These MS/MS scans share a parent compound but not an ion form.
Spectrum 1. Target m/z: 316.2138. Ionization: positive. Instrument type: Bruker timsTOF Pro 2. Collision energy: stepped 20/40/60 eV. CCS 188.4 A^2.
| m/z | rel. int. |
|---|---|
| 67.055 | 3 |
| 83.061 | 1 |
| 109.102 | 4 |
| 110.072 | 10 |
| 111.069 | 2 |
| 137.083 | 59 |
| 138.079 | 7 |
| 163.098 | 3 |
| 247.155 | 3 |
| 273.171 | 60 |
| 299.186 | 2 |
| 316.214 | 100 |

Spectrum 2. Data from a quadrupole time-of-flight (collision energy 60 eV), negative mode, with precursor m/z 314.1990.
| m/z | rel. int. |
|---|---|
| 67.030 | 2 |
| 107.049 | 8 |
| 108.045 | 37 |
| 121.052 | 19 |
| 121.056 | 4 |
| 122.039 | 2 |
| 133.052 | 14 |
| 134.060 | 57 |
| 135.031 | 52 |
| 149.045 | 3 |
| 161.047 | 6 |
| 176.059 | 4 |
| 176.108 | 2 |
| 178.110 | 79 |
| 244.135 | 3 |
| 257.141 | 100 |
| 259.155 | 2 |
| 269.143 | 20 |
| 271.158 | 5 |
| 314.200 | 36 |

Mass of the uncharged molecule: 315.2065 from 316.2138 as [M+H]+; 315.2063 from 314.1990 as [M-H]-.
- Neutral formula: C17H25N5O
- Determine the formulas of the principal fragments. from the [M-H]- precursor, 269.143 C15H17N4O-; 257.141 C14H17N4O-; 178.110 C8H12N5-; 135.031 C5H3N4O-; 121.052 C5H5N4-
- Top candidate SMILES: O=C(Nc1cnc(N2CCNCC2)nc1)C1CC2CCC1CC2
